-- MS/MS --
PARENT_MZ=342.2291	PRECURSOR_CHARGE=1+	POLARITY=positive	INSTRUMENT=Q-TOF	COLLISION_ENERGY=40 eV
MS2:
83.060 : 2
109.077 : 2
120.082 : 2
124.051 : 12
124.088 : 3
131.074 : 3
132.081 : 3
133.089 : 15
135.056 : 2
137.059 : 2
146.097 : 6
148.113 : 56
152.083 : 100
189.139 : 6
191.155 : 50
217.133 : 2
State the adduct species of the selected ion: [M+H]+
What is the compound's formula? C19H27N5O
Structure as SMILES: n1(C)cc(NC(=O)N2CCN(c3cc(C)ccc3C)CC2)c(CC)n1
